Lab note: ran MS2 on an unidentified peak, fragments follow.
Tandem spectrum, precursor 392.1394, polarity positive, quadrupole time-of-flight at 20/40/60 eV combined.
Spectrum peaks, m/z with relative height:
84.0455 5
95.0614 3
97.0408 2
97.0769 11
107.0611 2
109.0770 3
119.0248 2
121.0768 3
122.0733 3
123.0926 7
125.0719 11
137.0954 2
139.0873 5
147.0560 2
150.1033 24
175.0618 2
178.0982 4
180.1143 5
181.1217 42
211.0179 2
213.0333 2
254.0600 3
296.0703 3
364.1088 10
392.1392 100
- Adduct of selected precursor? [M+H]+
- Empirical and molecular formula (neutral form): C17H21N5O4S
- SMILES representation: CCc1noc2ncc(S(=O)(=O)N3CCOC(c4cnn(CC)c4)C3)cc12
